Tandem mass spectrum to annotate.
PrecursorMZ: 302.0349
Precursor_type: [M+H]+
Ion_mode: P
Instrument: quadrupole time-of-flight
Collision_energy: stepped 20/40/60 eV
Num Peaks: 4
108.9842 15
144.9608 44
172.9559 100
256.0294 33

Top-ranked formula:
C13H13Cl2NO3
Structure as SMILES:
O=C(NC1(C(=O)O)CCCC1)c1cccc(Cl)c1Cl
What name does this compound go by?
1-(2,3-dichlorobenzamido)cyclopentane-1-carboxylic acid
